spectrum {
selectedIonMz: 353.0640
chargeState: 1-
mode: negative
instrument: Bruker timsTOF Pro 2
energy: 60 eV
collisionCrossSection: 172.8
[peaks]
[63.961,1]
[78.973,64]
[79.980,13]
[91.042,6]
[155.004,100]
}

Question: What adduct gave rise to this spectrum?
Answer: [M-H]-
Question: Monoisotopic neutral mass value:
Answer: 354.0708
Question: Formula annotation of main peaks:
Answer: 155.004 C6H5NO2S-; 79.980 H2NO2S-; 78.973 HNO2S-
Question: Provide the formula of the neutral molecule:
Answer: C15H18N2O4S2
Question: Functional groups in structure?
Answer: aniline nitrogen, sulfonamide, benzene ring
Question: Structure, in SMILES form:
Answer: CCc1cccc(C)c1NS(=O)(=O)c1cccc(S(N)(=O)=O)c1
